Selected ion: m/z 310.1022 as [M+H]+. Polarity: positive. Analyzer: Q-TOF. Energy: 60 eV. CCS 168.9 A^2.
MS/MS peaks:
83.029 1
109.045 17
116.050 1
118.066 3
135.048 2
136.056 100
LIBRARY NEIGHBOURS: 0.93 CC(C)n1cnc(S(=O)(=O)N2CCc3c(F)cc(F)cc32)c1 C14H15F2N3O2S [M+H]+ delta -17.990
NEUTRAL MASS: 309.0947
FORMULA: C14H16FN3O2S
DIAGNOSTIC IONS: 109.045 = fluorobenzyl
SMILES: CC(C)n1cnc(S(=O)(=O)N2CCc3cccc(F)c32)c1
